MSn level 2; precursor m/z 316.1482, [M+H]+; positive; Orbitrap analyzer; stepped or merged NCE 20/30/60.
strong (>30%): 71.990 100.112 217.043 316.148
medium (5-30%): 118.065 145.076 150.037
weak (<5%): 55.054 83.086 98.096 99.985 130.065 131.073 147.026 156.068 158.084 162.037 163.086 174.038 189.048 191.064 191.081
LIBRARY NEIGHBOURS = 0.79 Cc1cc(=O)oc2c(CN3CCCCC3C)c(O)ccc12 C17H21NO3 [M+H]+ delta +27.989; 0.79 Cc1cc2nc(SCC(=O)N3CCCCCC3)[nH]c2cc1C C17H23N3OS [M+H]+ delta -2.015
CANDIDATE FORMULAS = C12H24F2NO4P (-0.6 ppm), C17H21N3OS (+1.2 ppm), C8H22ClN7O4 (-4.0 ppm); 16 CHNOPSFCl formulas within 5 ppm
FORMULA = C17H21N3OS
PRECURSOR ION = C17H22N3OS+
SMILES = Cc1ccc(-c2nsc(C(=O)N3CCCC(C)C3)c2N)cc1
